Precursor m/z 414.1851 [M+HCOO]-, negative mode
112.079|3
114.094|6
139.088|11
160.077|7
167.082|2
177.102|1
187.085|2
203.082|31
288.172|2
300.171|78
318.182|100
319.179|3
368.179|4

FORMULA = C18H25F2N3O3
SMILES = CC1CCN(C(=O)NC2CCN(c3ccccc3OC(F)F)C2)C1CO
INSTRUMENT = Bruker timsTOF Pro 2
COLLISION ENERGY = 40 eV
CCS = 194.2
